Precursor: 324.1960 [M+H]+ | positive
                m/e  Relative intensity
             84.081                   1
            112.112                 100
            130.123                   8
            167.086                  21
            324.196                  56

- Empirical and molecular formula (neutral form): C21H25NO2
- Interpreted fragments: 167.086 C13H11+, 130.123 C7H16NO+, 112.112 C7H14N+
- double_bond_equivalents: 10
- Structural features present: ester, tertiary amine, benzene ring, piperidine
- Structural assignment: CCN1CCCC(OC(=O)C(c2ccccc2)c2ccccc2)C1
- Identify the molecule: piperidolate
- Instrument: Orbitrap ID-X
- Collision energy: 20% (normalized)
